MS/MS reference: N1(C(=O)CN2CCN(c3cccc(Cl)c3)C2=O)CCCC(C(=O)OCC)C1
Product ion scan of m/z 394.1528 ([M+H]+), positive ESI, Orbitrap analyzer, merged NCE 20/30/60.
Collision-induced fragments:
peakList = [
    (56.0492, 14, "C3H6N+"),
    (158.1173, 2, "C8H16NO2+"),
    (164.0260, 2, "C9H7ClN+"),
    (181.0526, 3, "C9H10ClN2+"),
    (209.0476, 100, "C10H10ClN2O+"),
    (237.0425, 47, "C11H10ClN2O2+"),
    (394.1525, 14, "C19H25ClN3O4+")
]
